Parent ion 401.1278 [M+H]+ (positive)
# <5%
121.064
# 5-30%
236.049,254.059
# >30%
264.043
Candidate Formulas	C19H20N4O4S (0.0 ppm), C10H24Cl2F2N6O4 (+0.3 ppm), C15H26Cl2F4O3 (+2.5 ppm), C12H23F3O11 (+3.2 ppm), C20H21N2O5P (+4.3 ppm); 90 CHNOPSFCl formulas within 5 ppm
Formula	C19H20N4O4S
Smiles	COc1cccc(CNC(=O)Cn2ncc3c(c2=O)N(C2CC2)C(=O)CS3)c1
Instrument	Orbitrap ID-X
Collision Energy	NCE 20
